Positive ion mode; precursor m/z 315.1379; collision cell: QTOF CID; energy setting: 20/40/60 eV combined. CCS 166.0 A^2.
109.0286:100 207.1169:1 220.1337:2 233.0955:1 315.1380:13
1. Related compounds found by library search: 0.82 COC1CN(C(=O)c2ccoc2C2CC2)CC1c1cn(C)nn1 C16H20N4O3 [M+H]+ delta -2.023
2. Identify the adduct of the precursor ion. [M+H]+
3. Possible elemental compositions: C14H22N2O4S (+1.9 ppm), C15H18N6S (-2.4 ppm), C9H17F3N6O3 (-2.5 ppm), C10H21F2N4O3P (-4.2 ppm); 47 CHNOPSFCl formulas within 10 ppm
4. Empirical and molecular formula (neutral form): C14H22N2O4S
5. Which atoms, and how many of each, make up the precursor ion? C14H23N2O4S+
6. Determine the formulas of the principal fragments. 109.0286 C6H5O2+
7. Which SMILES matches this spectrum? Cc1occc1C(=O)N1CCCCC1CCNS(C)(=O)=O
